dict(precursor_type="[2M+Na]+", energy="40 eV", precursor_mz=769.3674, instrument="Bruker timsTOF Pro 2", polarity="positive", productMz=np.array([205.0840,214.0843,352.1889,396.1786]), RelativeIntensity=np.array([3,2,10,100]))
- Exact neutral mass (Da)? 373.1889
- What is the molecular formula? C21H27NO5
- Connectivity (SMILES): COc1cc2c(cc1OC)C(CC(=O)O)N(C(=O)CC1C=CCCC1)CC2
